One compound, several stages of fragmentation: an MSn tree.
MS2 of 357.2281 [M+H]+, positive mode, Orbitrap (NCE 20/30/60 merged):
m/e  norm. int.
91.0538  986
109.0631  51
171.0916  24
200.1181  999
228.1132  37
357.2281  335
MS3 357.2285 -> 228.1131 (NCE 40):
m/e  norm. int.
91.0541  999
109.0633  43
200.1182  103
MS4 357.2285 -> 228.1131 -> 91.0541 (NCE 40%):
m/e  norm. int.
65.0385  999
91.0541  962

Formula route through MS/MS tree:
C20H29N4O2+ -(C7H15NO)-> C13H14N3O+ -(C6H7N3O)-> C7H7+
Q: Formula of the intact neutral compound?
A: C20H28N4O2
Q: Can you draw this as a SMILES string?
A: CC(NC(=O)C(N)Cc1cn(Cc2ccccc2)cn1)C1CCOCC1
